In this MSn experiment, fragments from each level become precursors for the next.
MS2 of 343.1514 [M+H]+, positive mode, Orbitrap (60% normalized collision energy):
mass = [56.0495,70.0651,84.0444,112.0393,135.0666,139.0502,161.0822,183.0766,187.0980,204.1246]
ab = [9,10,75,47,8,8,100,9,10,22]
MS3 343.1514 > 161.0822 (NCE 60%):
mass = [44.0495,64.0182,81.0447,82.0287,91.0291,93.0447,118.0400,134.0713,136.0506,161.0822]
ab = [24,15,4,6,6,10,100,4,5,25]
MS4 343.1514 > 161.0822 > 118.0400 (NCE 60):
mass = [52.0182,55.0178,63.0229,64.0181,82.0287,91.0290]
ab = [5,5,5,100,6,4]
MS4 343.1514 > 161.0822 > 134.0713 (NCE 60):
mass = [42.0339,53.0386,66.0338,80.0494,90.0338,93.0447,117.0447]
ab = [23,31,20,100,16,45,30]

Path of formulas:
C16H19N6O3+ -(C8H10N2O3)-> C8H9N4+ -(C2H5N)-> C6H4N3+
C16H19N6O3+ -(C8H10N2O3)-> C8H9N4+ -(CHN)-> C7H8N3+
Empirical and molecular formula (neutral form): C16H18N6O3
Report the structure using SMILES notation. O=C(CN1C(=O)CCC1=O)N1CCN(c2ncnc3[nH]ccc23)CC1
